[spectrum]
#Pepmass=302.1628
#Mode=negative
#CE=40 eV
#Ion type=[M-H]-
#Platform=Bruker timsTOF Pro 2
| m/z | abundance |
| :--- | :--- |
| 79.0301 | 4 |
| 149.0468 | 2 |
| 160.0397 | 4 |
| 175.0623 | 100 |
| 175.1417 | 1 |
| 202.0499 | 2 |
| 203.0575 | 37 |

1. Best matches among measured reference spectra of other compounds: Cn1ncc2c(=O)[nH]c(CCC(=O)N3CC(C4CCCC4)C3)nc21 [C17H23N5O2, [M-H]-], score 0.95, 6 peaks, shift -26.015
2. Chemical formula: C15H21N5O2
3. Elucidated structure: CCN(C(=O)CCc1nc2c(cnn2C)c(=O)[nH]1)C1CCC1
